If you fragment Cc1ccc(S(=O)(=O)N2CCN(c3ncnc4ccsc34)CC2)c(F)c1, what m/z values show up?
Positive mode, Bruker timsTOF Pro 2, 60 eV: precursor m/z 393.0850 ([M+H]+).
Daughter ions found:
over 30%: 136.009 164.028 165.036 166.044 178.044
5 to 30%: 108.998 150.025 151.033 152.028 176.028 187.099 192.060 219.071
up to 5%: 135.001 159.067 177.049
